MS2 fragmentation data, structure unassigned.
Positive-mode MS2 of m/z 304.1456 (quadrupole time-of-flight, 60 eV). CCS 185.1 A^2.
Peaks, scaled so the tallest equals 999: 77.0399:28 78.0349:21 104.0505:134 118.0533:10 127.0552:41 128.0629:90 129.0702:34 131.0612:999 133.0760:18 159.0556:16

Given [M+H]+, one obtains M = 304.1456 - 1.0073 = 303.1383 Da.
Mass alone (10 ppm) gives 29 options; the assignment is C19H17N3O, error +3.8 ppm, RDBE 13.
Explaining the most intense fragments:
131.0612 C8H7N2+, loss of C11H11NO
129.0702 C10H9+, loss of C9H9N3O
128.0629 C10H8+, loss of C9H10N3O
127.0552 C10H7+, loss of C9H11N3O
Substructure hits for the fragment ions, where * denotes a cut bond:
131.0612 *Cc1c[nH]c2ncccc12
129.0702 *C1C2Cc3ccccc3C12
128.0629 *C1C2Cc3ccccc3C12
127.0552 *C1C2Cc3ccccc3C12
ID: O=C(Cc1c[nH]c2ncccc12)NC1C2Cc3ccccc3C21  FORMULA: C19H17N3O
